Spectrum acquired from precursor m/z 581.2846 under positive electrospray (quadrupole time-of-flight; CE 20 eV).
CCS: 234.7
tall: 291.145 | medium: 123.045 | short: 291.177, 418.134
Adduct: [2M+H]+
Formula: C14H18N4O3
Smiles: c1(C)cc(C(=O)N2CCC(O)(Cn3ccnn3)C2)c(C)o1
